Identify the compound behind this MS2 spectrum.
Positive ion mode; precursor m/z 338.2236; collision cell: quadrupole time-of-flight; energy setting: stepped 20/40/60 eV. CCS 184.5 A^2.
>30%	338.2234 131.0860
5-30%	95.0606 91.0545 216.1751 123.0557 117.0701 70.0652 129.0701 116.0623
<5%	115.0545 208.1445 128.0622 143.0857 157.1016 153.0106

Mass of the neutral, [M+H]+ basis: 338.2236 - 1.0073 = 337.2163 Da
17 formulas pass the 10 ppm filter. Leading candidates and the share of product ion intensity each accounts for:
C18H28FN3O2 -0.7 ppm, 99%
C19H32NO2P -2.2 ppm, 76%
C21H27N3O +2.7 ppm, 99%
C14H24FN9 +7.3 ppm, 91%
C18H31N3OS -7.3 ppm, 99%
Equal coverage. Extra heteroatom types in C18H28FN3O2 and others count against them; C21H27N3O stands (+2.7 ppm, RDBE 10).
Fragment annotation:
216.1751 C15H22N+, loss of C6H6N2O
131.0860 C10H11+, loss of C11H17N3O
123.0557 C6H7N2O+, loss of C15H21N
117.0701 C9H9+, loss of C12H19N3O
95.0606 C5H7N2+, loss of C16H21NO
91.0545 C7H7+, loss of C14H21N3O; benzyl/tropylium
70.0652 C4H8N+, loss of C17H20N2O; pyrrolinium (proline/pyrrolidine immonium)
Putative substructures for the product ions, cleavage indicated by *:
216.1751 *N1CCCC1CC1CCCc2ccccc21
131.0860 *C1CCCc2ccccc21
123.0557 *C(=O)Cc1cnn(C)c1
117.0701 *CCCc1ccccc1*
Taken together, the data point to Cn1cc(CC(=O)N2CCCC2CC2CCCc3ccccc32)cn1 (C21H27N3O).
